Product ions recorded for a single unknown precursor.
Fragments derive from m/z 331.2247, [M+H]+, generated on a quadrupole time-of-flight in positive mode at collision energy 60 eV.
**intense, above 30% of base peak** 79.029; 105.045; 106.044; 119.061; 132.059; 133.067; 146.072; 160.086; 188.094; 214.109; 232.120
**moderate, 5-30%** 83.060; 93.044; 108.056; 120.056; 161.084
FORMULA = C17H26N6O
SMILES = Cc1ccn(-c2ccc(NCC3CN(CC(C)C)CCO3)nn2)n1
